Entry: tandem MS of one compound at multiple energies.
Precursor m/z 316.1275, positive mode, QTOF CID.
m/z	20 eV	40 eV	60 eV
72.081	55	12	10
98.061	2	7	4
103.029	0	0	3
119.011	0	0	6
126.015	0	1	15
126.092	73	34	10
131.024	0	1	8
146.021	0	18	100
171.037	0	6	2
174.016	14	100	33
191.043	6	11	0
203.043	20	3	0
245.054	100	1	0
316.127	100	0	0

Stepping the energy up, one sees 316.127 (C14H17F3N3O2+) lose its lead to 146.021 (C6H3F3N+).
Anyone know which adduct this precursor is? [M+H]+
Major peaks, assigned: 245.054 C10H8F3N2O2+, 203.043 C8H6F3N2O+, 191.043 C7H6F3N2O+, 174.016 C7H3F3NO+, 146.021 C6H3F3N+, 126.092 C7H12NO+, 126.015 C6H2F2N+, 72.081 C4H10N+
What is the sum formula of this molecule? C14H16F3N3O2
Structural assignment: c1(C(=O)NCCC(=O)N2CCCC2)cnccc1C(F)(F)F
